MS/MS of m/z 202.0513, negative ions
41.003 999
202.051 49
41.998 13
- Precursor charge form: [M-H]-
- Determine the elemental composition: C11H9NO3
- Compute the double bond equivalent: 8
- Structural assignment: C(=O)(O)c1cc(-c2ccc(C)cc2)no1
- Compound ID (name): 3-(4-methylphenyl)isoxazole-5-carboxylic acid
- Which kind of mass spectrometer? Orbitrap ID-X
- Collision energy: 15% (normalized)
